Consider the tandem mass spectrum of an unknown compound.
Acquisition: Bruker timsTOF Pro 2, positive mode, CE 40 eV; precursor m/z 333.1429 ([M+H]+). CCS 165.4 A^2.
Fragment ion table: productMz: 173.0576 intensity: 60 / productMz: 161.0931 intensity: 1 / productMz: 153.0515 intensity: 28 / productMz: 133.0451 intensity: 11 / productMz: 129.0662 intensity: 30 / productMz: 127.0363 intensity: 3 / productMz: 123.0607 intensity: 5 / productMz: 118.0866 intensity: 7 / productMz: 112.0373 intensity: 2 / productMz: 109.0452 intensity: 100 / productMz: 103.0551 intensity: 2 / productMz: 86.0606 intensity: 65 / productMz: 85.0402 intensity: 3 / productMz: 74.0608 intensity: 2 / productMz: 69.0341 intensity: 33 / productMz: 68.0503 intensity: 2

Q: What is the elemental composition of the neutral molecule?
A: C15H19F3N2O3
Q: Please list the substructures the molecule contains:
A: methoxy, urea, benzene ring, trifluoromethyl
Q: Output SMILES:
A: COC1COCC1NC(=O)NC(C)(c1ccccc1)C(F)(F)F
